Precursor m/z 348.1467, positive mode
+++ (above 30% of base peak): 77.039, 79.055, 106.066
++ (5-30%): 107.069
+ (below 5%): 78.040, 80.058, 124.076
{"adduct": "[M+H]+", "neutral_mass": "347.1382", "candidate_formulas": "C9H26N5O5PS (+0.6 ppm), C19H17N5O2 (+3.5 ppm), C11H27ClFN5S2 (+4.0 ppm), C16H21ClF3N3 (+5.2 ppm), C11H21N7O4S (+5.3 ppm); 63 CHNOPSFCl formulas within 10 ppm", "formula": "C19H17N5O2", "smiles": "c1c(-c2noc(-c3ncc(C)cc3C)n2)cccc1-n1c(C)c[nH]c1=O", "instrument": "Bruker timsTOF Pro 2", "collision_energy": "60 eV", "ccs": "192.1"}
